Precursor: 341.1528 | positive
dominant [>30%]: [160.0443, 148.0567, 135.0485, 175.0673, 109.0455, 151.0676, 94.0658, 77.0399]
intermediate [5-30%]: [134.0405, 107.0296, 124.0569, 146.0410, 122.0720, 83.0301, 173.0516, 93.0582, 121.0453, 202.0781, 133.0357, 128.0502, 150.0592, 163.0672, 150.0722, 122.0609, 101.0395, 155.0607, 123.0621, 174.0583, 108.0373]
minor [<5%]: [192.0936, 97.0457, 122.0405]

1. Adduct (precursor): [M+H]+
2. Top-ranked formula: C17H17FN6O
3. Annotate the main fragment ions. 175.0673 C10H8FN2+, 160.0443 C9H5FN2+, 109.0455 C7H6F+
4. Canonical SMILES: Cc1cc(F)ccc1-n1ccc(NC(=O)C2CCc3[nH]nnc3C2)n1
5. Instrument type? Bruker timsTOF Pro 2
6. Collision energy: 60 eV
7. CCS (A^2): 186.3
